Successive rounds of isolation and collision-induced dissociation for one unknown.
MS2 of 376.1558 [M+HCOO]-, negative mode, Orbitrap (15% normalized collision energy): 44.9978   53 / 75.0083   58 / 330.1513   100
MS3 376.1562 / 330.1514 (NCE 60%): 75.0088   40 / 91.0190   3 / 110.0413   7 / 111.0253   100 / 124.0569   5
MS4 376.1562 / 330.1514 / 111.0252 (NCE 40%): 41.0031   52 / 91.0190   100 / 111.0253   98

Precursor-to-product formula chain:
C20H23FNO5-, minus CH2O2 gives C19H21FNO3-, minus C13H17NO2 gives C6H4FO-
1. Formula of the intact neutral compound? C19H22FNO3
2. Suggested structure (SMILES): C(CC(C)(O)CNC(=O)COc1ccc(F)cc1)c1ccccc1
